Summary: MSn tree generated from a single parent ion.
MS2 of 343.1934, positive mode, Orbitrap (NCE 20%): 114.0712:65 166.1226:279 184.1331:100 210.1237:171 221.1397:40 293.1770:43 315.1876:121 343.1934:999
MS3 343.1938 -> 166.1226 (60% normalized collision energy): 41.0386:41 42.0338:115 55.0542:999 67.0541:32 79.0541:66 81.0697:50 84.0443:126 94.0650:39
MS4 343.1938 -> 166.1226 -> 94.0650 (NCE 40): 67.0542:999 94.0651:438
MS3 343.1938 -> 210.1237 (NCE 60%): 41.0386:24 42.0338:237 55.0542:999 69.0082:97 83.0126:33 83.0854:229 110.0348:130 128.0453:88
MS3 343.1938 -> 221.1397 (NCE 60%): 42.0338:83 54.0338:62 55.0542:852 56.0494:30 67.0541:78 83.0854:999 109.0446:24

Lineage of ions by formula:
C16H25F2N4O2+ -(C5H8F2O)-> C11H17N4O+
Adduct	[M+H]+
Formula	C16H24F2N4O2
Smiles	Cc1c(C(=O)N2CCC(F)(F)C(CO)C2)nnn1CC1CCCC1
